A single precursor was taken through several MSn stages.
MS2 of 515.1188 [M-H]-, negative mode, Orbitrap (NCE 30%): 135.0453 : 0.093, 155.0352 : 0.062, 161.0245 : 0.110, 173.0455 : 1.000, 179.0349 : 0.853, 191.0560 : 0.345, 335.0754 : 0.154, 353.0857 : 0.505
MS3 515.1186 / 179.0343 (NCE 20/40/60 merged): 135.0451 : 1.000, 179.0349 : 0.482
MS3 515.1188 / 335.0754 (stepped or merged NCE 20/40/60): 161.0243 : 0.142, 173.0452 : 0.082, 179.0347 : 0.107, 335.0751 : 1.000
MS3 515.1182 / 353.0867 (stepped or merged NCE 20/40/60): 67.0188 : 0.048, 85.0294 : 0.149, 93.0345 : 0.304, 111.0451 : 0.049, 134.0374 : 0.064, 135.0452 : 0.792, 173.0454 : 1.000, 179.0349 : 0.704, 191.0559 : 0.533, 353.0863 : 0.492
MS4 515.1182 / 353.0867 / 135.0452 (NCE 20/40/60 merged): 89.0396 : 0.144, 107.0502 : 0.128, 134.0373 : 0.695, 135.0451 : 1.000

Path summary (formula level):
C25H23O12-, minus C16H16O8 gives C9H7O4-
C25H23O12-, minus C9H8O4 gives C16H15O8-
C25H23O12-, minus C9H6O3 gives C16H17O9-, minus C8H10O7 gives C8H7O2-
Assigned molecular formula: C25H24O12. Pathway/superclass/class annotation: Shikimates and Phenylpropanoids; Phenylpropanoids (C6-C3). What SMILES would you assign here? O=C(C=Cc1ccc(O)c(O)c1)OC1CC(O)(C(=O)O)CC(O)C1OC(=O)C=Cc1ccc(O)c(O)c1. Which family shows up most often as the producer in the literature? Asteraceae.
